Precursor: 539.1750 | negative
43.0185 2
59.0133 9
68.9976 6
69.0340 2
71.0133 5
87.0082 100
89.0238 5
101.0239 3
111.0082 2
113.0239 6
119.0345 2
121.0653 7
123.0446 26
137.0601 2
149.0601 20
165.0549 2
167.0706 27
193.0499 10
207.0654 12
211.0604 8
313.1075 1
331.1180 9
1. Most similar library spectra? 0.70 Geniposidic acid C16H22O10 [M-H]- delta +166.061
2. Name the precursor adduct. [M+HCOO]-
3. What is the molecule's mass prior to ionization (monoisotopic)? 494.1788
4. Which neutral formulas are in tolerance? C23H37Cl2FN2S2 (+1.8 ppm), C24H30O11 (-4.1 ppm), C19H32F5N2O3PS (-4.7 ppm); 179 CHNOPSFCl formulas within 5 ppm
5. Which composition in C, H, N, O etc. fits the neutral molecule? C24H30O11
6. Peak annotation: 207.0654 C11H11O4-, 167.0706 C9H11O3-, 149.0601 C9H9O2-, 123.0446 C7H7O2-, 87.0082 C3H3O3-
7. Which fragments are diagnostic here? 113.0239 = hexuronic-acid or hexose ring fragment, 59.0133 = acetate or sugar cross-ring ion
8. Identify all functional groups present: ester, ketone, phenol, alcohol, glycoside, benzene ring
9. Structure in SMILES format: C1=C(C(=O)OCCc2ccc(O)cc2)C2CC(=O)C(C)C2C(OC2OC(CO)C(O)C(O)C2O)O1
10. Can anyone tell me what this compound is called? Syringopicroside
11. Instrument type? Orbitrap ID-X
12. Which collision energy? NCE 60%
